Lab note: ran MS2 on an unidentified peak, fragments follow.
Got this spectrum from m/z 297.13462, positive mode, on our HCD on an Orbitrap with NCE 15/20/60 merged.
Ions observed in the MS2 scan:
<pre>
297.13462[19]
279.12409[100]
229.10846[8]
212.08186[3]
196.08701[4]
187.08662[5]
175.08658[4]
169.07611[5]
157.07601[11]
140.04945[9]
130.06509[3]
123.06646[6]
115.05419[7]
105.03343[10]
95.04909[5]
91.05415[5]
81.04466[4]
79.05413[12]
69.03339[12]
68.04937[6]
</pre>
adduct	[M+H]+
neutral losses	H2O (water) to 279.12409
formula	C16H16N4O2
smiles	OC(c1ccccc1)c1cnn(Cc2noc(C3CC3)n2)c1
